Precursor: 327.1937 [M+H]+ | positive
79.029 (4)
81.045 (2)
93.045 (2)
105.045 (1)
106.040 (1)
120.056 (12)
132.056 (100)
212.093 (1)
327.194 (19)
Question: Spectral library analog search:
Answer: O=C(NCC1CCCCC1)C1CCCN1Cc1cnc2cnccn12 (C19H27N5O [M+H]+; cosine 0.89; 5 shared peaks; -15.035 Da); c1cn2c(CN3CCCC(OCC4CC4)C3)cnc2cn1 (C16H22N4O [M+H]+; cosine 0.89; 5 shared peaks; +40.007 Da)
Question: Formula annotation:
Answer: C17H22N6O
Question: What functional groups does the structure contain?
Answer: secondary amine, imidazole, pyrazole
Question: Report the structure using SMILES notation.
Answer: CC(C)n1nccc1C1OCCC1NCc1cnc2cnccn12
Question: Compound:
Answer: (2S,3S)-N-({imidazo[1,2-a]pyrazin-3-yl}methyl)-2-[1-(propan-2-yl)-1H-pyrazol-5-yl]oxolan-3-amine
Question: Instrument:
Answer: Bruker timsTOF Pro 2
Question: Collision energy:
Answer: stepped 20/40/60 eV
Question: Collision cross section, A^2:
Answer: 172.5
